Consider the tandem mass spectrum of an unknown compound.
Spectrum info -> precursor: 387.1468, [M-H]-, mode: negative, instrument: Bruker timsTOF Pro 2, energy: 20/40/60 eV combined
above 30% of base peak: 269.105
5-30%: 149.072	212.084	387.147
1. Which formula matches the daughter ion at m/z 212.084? C12H10N3O-
2. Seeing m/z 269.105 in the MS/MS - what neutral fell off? C8H6O
3. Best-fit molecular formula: C22H20N4O3
4. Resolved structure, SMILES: O=C(Cc1ccccc1)NCC(=O)Nc1cccc(C(=O)Nc2ccccn2)c1
5. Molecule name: 3-[2-(2-phenylacetamido)acetamido]-N-(pyridin-2-yl)benzamide
